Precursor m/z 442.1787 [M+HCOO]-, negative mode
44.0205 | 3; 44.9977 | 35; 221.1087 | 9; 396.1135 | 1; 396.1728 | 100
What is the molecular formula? C22H24FN3O3. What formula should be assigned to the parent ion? C23H25FN3O5-. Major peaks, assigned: 396.1728 C22H23FN3O3-. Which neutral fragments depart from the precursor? CH2O2 (formic acid from the adduct) to 396.1728. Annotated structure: O=C(NC1CCN(C(=O)C2NCCOc3ccccc32)CC1)c1ccc(F)cc1. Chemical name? 4-fluoro-N-[1-(2,3,4,5-tetrahydro-1,4-benzoxazepine-5-carbonyl)piperidin-4-yl]benzamide. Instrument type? Orbitrap ID-X. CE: 20% (normalized).
